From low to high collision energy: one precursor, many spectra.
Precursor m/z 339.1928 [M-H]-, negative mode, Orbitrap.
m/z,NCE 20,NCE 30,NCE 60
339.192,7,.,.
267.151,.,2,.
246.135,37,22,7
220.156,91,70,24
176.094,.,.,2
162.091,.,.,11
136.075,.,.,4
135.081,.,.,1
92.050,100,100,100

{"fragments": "246.135 C12H16N5O-; 220.156 C11H18N5-; 162.091 C8H10N4-; 92.050 C6H6N-", "formula": "C18H24N6O", "smiles": "Cc1nc(N2CCN(C)CC2)nc(C)c1NC(=O)Nc1ccccc1"}
